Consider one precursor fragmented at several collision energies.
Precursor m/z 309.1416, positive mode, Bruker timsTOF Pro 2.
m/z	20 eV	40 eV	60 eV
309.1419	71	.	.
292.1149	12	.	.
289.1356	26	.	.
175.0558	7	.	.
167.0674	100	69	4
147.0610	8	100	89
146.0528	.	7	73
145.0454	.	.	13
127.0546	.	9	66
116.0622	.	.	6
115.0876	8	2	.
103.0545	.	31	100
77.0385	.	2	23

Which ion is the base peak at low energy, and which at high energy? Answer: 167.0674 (C10H9F2+) and 103.0545 (C8H7+), respectively.
Question: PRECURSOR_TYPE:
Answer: [M+H]+
Question: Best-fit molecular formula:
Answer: C16H18F2N2O2
Question: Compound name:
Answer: 1-(3,3-difluoro-1-phenylcyclobutanecarbonyl)pyrrolidine-3-carboxamide
Question: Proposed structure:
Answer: NC(=O)C1CCN(C(=O)C2(c3ccccc3)CC(F)(F)C2)C1
